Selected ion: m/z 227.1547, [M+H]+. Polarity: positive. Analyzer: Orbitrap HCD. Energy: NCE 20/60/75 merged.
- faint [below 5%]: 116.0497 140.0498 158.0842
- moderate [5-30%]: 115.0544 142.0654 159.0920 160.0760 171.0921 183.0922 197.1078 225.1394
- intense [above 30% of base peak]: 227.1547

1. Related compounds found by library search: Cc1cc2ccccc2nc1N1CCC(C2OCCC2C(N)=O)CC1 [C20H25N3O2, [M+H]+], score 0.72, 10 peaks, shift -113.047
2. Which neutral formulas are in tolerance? C15H18N2 (+1.9 ppm), C12H19FN2O (-3.2 ppm), C5H16F2N8 (+3.6 ppm)
3. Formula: C15H18N2
4. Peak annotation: 197.1078 C13H13N2+; 171.0921 C11H11N2+; 142.0654 C10H8N+
5. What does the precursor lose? C5H11N (piperidine) to 142.0654
6. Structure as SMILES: Cc1cc(N2CCCCC2)nc2ccccc12
